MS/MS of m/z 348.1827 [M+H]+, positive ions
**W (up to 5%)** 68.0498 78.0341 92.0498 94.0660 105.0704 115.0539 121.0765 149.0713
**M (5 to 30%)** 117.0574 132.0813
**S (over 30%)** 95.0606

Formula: C20H21N5O
Precursor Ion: C20H22N5O+
Fragments: 117.0574 C8H7N+; 95.0606 C5H7N2+; 78.0341 C5H4N+
Rdbe: 13
Smiles: CN(Cc1cnn(C)c1)c1ncccc1C(=O)N1CCc2ccccc21
Name: 3-(2,3-dihydro-1H-indole-1-carbonyl)-N-methyl-N-[(1-methyl-1H-pyrazol-4-yl)methyl]pyridin-2-amine
Instrument: Bruker timsTOF Pro 2
Collision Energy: 60 eV
Ccs: 184.3
